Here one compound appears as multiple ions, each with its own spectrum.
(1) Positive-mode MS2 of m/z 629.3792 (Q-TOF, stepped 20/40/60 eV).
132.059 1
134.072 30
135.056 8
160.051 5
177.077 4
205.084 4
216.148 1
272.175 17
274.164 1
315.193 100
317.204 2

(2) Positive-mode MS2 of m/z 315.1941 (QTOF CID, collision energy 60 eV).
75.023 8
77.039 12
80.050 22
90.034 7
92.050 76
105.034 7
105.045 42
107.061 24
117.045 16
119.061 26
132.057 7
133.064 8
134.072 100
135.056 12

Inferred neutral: 314.1860 from 629.3792 as [2M+H]+, 314.1868 from 315.1941 as [M+H]+
Formula: C16H22N6O
Fragments: from the [M+H]+ precursor, 92.050 C6H6N+; 90.034 C6H4N+; 80.050 C5H6N+; 77.039 C6H5+; 75.023 C6H3+
Smiles: CC1CC(C)CC(NC(=O)c2cccc(-n3nnnc3N)c2)C1
